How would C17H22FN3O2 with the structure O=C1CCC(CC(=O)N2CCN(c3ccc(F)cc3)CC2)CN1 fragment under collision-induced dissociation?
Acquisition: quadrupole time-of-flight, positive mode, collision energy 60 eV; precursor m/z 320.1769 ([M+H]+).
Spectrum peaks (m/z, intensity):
138.0722 1000 [C8H9FN+]
96.0442 476 [C5H6NO+]
136.0565 382 [C8H7FN+]
122.0402 135 [C7H5FN+]
181.1144 129 [C10H14FN2+]
109.0453 109 [C7H6F+]
150.0724 105 [C9H9FN+]
95.0294 94 [C6H4F+]
118.0656 68 [C8H8N+]
124.0563 66 [C7H7FN+]
97.0649 55 [C6H9O+]
179.0984 51 [C10H12FN2+]
149.0627 46 [C9H8FN+]
164.0875 45 [C10H11FN+]
91.0546 44 [C7H7+]
95.0491 42 [C6H7O+]
148.0566 42 [C9H7FN+]
207.0942 41 [C11H12FN2O+]
165.0826 41 [C9H10FN2+]
178.0913 40 [C10H11FN2+]
